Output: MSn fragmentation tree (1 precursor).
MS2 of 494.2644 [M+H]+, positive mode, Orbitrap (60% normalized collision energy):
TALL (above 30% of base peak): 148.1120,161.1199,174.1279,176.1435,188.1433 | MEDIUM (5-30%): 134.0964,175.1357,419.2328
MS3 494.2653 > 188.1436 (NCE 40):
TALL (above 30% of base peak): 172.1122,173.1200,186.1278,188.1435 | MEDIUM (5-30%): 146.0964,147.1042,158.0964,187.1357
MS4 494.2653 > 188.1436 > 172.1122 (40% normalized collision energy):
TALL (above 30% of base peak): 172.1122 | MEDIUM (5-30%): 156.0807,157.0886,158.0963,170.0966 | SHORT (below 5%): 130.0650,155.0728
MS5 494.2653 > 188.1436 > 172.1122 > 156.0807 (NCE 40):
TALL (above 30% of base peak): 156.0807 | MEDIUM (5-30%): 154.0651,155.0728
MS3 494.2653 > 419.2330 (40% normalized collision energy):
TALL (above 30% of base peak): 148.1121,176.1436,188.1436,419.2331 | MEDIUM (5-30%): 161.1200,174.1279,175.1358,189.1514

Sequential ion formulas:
C28H36N3O5+ -(C15H18N2O5)-> C13H18N+ -(CH4)-> C12H14N+ -(CH4)-> C11H10N+
C28H36N3O5+ -(C2H5NO2)-> C26H31N2O3+
- Molecular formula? C28H35N3O5
- Identify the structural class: Organoheterocyclic compounds > Azaspirodecane derivatives
- Name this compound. Paraherquamide
- Best-matching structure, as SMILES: CN1C(=O)C23CC4C1(CN2CCC3(C)O)CC1(C(=O)Nc2c1ccc1c2OC=CC(C)(C)O1)C4(C)C
- Name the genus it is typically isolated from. Penicillium
